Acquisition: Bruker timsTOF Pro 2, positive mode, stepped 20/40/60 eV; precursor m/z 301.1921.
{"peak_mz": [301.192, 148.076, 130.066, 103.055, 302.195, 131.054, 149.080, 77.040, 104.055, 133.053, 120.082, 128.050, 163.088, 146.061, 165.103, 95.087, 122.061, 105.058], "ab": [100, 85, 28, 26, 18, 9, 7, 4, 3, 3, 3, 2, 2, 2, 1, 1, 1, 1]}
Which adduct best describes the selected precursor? [M+H]+
Top-ranked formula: C18H24N2O2
Which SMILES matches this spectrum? O=C(CC(C1CC1)C1CC1)NC1CCCc2[nH]c(=O)ccc21
Compound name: 3,3-dicyclopropyl-N-(2-oxo-1,2,5,6,7,8-hexahydroquinolin-5-yl)propanamide
